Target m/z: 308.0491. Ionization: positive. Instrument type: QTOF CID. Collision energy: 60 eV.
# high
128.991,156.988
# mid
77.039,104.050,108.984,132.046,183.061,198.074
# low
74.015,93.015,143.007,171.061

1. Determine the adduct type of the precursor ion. [M+H]+
2. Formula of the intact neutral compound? C15H11ClFNO3
3. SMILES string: O=C(O)Cc1cccc(NC(=O)c2ccc(F)cc2Cl)c1
